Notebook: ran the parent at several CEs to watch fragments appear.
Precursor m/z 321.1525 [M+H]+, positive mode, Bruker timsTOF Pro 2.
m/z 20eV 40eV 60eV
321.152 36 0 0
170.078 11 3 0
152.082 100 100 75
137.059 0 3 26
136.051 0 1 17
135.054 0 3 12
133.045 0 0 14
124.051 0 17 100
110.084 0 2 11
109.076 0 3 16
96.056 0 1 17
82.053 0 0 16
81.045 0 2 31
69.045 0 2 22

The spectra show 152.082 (C7H10N3O+) as the strongest signal at low energy, with 124.051 (C5H6N3O+) taking its place at high energy.
- Annotate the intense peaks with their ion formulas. 170.078 C9H10F2N+; 152.082 C7H10N3O+; 137.059 C6H7N3O+; 136.051 C6H6N3O+; 135.054 C7H7N2O+; 133.045 C9H6F+; 124.051 C5H6N3O+; 110.084 C6H10N2+
- Empirical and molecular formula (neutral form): C16H18F2N4O
- Assigned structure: CCc1nn(C)cc1NC(=O)N1CCc2c(F)ccc(F)c2C1
